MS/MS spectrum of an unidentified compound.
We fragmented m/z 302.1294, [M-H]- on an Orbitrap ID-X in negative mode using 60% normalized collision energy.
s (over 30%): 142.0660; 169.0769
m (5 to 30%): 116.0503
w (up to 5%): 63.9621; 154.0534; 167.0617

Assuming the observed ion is [M-H]-, M is 302.1294 + 1.0073 = 303.1367 Da.
Of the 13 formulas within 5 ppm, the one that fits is C19H17N3O (-1.6 ppm, RDBE 13).
How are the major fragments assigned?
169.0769 C11H9N2-, loss of C8H7NO
142.0660 C10H8N-, loss of C9H8N2O
116.0503 C8H6N-, loss of C11H10N2O
Substructure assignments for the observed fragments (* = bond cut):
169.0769 *C1c2[nH]c3ccccc3c2CCN1*
142.0660 *CCc1c(*)[nH]c2ccccc12
116.0503 *c1[nH]c2ccccc2c1*
The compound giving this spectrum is Evodiamine, C19H17N3O, SMILES CN1c2ccccc2C(=O)N2CCc3c([nH]c4ccccc34)C21.
NPClassifier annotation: Alkaloids; Anthranilic acid alkaloids
Most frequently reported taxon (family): Rutaceae
